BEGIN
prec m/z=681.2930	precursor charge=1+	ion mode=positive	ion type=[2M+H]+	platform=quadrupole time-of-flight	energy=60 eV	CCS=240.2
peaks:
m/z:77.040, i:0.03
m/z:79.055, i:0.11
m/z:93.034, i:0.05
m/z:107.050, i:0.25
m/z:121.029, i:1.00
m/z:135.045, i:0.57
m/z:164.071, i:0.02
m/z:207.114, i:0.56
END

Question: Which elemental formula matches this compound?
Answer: C19H20N2O4
Question: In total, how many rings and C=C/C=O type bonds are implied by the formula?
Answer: 11
Question: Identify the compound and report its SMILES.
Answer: O=C(c1cccc(O)c1)N1CCN(C(=O)C2CC2c2ccco2)CC1
